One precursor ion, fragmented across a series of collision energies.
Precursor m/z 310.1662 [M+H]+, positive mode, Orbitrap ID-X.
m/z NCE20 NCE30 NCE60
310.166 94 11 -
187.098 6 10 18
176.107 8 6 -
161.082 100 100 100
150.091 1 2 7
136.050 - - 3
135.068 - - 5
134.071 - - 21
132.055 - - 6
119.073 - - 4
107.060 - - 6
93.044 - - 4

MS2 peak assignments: 187.098 C10H11N4+, 161.082 C8H9N4+. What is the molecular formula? C17H19N5O. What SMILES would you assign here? COc1cccc(N2CCN(c3nccn4nccc34)CC2)c1.
